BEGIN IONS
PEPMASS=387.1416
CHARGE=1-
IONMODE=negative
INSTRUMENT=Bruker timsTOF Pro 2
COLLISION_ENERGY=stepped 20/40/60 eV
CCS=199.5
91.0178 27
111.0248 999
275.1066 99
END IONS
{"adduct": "[M-H]-", "formula": "C17H25FN2O5S", "groups": "carboxylic acid; tertiary amine; sulfonamide; benzene ring; piperidine; aryl fluoride", "smiles": "O(CCN(CC(=O)O)C1CCN(S(=O)(=O)CC)CC1)c1ccccc1F"}
